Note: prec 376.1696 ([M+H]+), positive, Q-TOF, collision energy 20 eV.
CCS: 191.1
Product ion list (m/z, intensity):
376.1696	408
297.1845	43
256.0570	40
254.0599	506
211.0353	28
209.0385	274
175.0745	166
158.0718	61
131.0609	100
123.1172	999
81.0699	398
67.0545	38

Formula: C19H25N3O3S
Groups: amide; aniline nitrogen; nitrile; sulfonamide; benzene ring
Smiles: CC(NC(=O)CN(c1cccc(C#N)c1)S(C)(=O)=O)C1CC2CCC1C2
Name: N-(1-{bicyclo[2.2.1]heptan-2-yl}ethyl)-2-[N-(3-cyanophenyl)methanesulfonamido]acetamide
